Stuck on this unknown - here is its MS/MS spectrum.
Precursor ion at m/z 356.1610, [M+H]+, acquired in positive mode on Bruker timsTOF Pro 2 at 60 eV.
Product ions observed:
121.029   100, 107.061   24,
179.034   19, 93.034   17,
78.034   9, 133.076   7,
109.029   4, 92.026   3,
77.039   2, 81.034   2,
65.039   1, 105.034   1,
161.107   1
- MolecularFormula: C19H21N3O4
- Annotation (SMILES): O=C(O)COc1ccc(C(=O)NC2CCN(c3ccccn3)CC2)cc1
